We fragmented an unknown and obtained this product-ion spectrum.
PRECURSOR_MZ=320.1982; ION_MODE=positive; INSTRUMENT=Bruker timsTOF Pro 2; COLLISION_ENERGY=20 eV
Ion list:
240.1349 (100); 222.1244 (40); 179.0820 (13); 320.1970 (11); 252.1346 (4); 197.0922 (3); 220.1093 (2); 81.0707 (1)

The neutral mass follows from [M+H]+ as 320.1982 - 1.0073 = 319.1909 Da.
Only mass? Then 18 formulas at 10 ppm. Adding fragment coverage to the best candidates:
C15H30NO4P -1.0 ppm, 100%
C16H30ClNO3 -1.6 ppm, 100%
C10H25N9OS +2.0 ppm, 100%
C17H25N3O3 +4.2 ppm, 100%
Rather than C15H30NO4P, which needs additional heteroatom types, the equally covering C17H25N3O3 is selected (+4.2 ppm, RDBE 7).
Main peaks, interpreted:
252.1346 C12H18N3O3+, loss of C5H8
240.1349 C11H18N3O3+, loss of C6H8
222.1244 C11H16N3O2+, loss of C6H10O
179.0820 C9H11N2O2+, loss of C8H15NO
Fragment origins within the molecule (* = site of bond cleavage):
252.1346 *COCCN(*)C(=O)c1n[nH]c2c1CC(C)OC2C
240.1349 *OCCN(*)C(=O)c1n[nH]c2c1CC(C)OC2C
222.1244 *CCN(*)C(=O)c1n[nH]c2c1CC(C)OC2C
179.0820 *C(=O)c1n[nH]c2c1CC(C)OC2C
In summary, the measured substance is CC1Cc2c(C(=O)N3CCOCCC34CCC4)n[nH]c2C(C)O1, of composition C17H25N3O3.
